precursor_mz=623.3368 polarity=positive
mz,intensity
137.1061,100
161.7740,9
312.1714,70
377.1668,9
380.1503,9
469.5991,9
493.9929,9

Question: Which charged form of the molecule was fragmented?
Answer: [2M+H]+
Question: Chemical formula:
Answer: C18H21N3O2
Question: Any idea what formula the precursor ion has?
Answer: C36H43N6O4+
Question: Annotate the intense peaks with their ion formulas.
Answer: 312.1714 C18H22N3O2+; 137.1061 C8H13N2+
Question: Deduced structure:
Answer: Cc1cccc2c(C(=O)NC(c3cnn(C)c3)C(C)C)coc12
Question: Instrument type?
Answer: Bruker timsTOF Pro 2
Question: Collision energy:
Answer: 60 eV
Question: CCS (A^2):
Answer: 248.9
